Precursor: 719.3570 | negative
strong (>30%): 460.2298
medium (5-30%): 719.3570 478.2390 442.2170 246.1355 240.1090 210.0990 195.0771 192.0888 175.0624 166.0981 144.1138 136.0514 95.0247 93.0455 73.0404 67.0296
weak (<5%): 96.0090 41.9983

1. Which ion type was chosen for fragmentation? [M-H]-
2. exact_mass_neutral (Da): 720.3667
3. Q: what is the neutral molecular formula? C30H48N12O9
4. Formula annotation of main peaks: 246.1355 C12H16N5O-; 210.0990 C8H12N5O2-; 166.0981 C8H12N3O-; 93.0455 C5H5N2-; 67.0296 C3H3N2-
5. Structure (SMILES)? CC(C)C(NC(=O)C(CC(=O)O)NC(=O)C(CO)NC(=O)C(N)Cc1cnc[nH]1)C(=O)NC(Cc1cnc[nH]1)C(=O)NC(CCCCN)C(N)=O
6. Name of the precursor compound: HSDVHK-NH2
7. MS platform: Orbitrap ID-X, MSn scans merged into one pseudo-MS2
8. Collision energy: merged NCE 20/30/40/60
